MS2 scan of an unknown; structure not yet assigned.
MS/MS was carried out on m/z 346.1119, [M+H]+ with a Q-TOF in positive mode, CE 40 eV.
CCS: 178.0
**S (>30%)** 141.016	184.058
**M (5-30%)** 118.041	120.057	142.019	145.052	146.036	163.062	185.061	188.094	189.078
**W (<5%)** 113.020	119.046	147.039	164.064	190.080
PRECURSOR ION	C16H14F2N5O2+
FRAGMENTS	184.058 C9H8F2NO+; 141.016 C7H3F2O+; 113.020 C6H3F2+
FORMULA	C16H13F2N5O2
GROUPS	amide, benzene ring, imidazole, aryl fluoride
SMILES	O=C(NCCNC(=O)c1nccn2ccnc12)c1ccc(F)cc1F
